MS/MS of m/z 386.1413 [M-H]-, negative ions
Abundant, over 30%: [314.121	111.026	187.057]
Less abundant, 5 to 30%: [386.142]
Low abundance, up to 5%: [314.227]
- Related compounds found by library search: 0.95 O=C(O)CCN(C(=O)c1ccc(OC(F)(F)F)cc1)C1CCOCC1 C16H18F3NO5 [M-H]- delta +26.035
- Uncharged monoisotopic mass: 387.1482
- Candidate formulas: C21H22FNO5 (+1.0 ppm), C19H27F2NOS2 (-4.2 ppm), C22H21N5S (-8.2 ppm), C10H26N7O5PS (+8.3 ppm); 99 CHNOPSFCl formulas within 10 ppm
- Composition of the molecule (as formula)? C21H22FNO5
- Ion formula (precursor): C21H21FNO5-
- Product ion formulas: 314.121 C18H17FNO3-, 187.057 C12H8FO-, 111.026 C6H4FO-
- Proposed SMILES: O=C(O)CCN(C(=O)c1ccc(Oc2cccc(F)c2)cc1)C1CCOCC1
- Instrument: Bruker timsTOF Pro 2
- Energy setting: 20/40/60 eV combined
- Collision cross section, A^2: 195.5
